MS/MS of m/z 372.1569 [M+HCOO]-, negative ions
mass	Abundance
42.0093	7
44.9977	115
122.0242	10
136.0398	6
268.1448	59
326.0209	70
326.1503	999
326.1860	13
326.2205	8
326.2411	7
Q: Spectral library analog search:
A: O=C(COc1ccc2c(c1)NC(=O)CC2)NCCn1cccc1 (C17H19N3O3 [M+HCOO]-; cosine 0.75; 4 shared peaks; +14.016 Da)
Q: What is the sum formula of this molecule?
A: C18H21N3O3
Q: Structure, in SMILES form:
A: O(CC(=O)NCCCNC(=O)c1cccnc1)c1ccc(C)cc1
Q: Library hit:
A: N-[3-(2-p-Tolyloxy-acetylamino)-propyl]-nicotinamide
Q: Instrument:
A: Orbitrap ID-X
Q: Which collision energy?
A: 15% (normalized)
